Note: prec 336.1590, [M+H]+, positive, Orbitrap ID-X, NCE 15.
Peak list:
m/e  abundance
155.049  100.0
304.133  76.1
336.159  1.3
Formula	C21H21NO3
Neutral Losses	CH4O (methanol) to 304.133
Smiles	COc1cccc(C(CNC(=O)c2cccc3ccccc23)OC)c1
